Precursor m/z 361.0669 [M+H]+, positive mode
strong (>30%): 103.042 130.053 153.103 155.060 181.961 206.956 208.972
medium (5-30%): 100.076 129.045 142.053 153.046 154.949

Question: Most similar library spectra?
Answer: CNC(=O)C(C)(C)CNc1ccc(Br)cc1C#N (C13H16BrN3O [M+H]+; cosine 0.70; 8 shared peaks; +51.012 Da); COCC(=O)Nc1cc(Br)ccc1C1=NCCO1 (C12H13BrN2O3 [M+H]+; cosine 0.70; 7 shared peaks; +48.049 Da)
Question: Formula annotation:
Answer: C16H17BrN4O
Question: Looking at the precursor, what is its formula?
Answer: C16H18BrN4O+
Question: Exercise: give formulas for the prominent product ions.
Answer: 208.972 C8H6BrN2+, 206.956 C8H4BrN2+, 181.961 C7H5BrN+, 155.060 C10H7N2+, 154.949 C6H4Br+, 153.103 C8H13N2O+, 130.053 C8H6N2+, 103.042 C7H5N+
Question: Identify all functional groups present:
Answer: aniline nitrogen; nitrile; benzene ring; aryl bromide
Question: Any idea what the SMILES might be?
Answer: CC(C)(C)c1noc(C2CN(c3ccc(Br)cc3C#N)C2)n1
Question: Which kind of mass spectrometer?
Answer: Bruker timsTOF Pro 2
Question: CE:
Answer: 60 eV
Question: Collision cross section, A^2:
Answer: 174.4
